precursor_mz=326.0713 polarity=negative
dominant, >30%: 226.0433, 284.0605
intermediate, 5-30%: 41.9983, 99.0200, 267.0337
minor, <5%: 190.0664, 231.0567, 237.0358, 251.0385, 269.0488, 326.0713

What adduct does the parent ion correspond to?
[M-H]-
Formula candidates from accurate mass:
C9H12F3N5O5 (-1.5 ppm), C12H11F2N5O4 (+2.0 ppm), C8H16ClFN7O2P (+3.1 ppm), C17H14ClN3O2 (+3.4 ppm), C16H14N3O3P (+4.0 ppm); 35 CHNOPSFCl formulas within 5 ppm
What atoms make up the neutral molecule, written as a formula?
C17H14ClN3O2
What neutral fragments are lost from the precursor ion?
C2H2O (ketene) to 284.0605
Characteristic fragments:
41.9983 = cyanate
Annotated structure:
CC(=O)NNC(=O)c1[nH]c2ccc(Cl)cc2c1-c1ccccc1
Name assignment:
N'-acetyl-5-chloro-3-phenyl-1H-indole-2-carbohydrazide
Instrument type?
Orbitrap ID-X
Which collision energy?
NCE 45
